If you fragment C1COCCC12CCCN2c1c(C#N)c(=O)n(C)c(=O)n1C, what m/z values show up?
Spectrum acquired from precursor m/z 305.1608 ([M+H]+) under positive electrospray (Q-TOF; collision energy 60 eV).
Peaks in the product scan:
77.040 (100, C6H5+), 79.030 (12), 79.056 (93, C6H7+), 81.071 (39, C6H9+), 82.030 (43), 83.050 (5, C5H7O+), 91.055 (88, C7H7+), 93.046 (5, C5H5N2+), 93.071 (5, C7H9+), 95.086 (9, C7H11+), 105.071 (18, C8H9+), 107.025 (83, C5H3N2O+), 118.065 (5), 130.065 (4), 132.082 (5), 145.077 (6), 157.077 (5), 159.093 (5), 181.073 (11, C7H9N4O2+), 259.119 (5, C13H15N4O2+)
Collision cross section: 168.3
